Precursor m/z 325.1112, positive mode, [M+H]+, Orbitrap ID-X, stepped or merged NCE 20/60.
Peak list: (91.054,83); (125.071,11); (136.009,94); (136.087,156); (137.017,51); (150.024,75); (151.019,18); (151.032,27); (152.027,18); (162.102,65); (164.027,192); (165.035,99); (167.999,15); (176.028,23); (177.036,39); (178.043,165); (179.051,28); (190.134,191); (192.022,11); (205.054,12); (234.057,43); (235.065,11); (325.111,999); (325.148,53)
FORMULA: C17H16N4OS
SMILES: O=C1CN(c2ncnc3ccsc23)CCN1Cc1ccccc1
